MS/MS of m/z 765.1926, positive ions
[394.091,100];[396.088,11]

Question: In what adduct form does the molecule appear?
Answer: [2M+Na]+
Question: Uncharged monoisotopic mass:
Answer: 371.1012
Question: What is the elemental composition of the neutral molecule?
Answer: C17H17ClF3N3O
Question: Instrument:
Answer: Bruker timsTOF Pro 2
Question: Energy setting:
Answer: 20 eV
Question: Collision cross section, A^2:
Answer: 259.5
